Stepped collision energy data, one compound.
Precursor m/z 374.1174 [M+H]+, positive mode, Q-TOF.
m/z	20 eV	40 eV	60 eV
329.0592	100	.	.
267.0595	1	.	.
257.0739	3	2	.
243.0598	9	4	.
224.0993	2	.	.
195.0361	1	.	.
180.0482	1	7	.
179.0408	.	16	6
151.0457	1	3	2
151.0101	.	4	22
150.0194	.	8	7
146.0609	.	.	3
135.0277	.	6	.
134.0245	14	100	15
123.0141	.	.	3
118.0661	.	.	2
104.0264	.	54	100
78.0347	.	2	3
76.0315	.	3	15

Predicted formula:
C18H19N3O4S
Assigned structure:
CCNC(=O)c1c(NC(=O)c2ccccc2[N+](=O)[O-])sc2c1CCCC2
